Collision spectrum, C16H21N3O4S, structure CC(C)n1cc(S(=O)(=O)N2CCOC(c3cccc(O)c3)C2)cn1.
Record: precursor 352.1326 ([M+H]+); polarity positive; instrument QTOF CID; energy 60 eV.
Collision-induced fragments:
(77.040 21%) (91.055 34%) (103.055 24%) (107.050 26%) (120.082 28%) (121.066 17%) (127.055 15%) (130.992 63%) (131.050 26%) (133.053 49%) (146.061 61%) (148.076 100%)
